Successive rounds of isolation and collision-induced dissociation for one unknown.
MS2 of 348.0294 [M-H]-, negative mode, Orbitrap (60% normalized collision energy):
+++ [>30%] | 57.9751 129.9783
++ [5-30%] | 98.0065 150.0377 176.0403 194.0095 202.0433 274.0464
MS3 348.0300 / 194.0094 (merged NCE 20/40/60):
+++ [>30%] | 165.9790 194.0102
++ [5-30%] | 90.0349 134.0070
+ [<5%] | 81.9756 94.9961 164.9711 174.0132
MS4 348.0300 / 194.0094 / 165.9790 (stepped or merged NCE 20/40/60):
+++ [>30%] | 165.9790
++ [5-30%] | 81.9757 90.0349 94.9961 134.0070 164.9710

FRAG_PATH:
C15H14N3OS3-, minus C6H6N2OS gives C9H8NS2-, minus C2H4 gives C7H4NS2-
Molecular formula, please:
C15H15N3OS3
Structure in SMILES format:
Cc1csc(SCC(=O)Nc2sc3c(c2C#N)CCCC3)n1
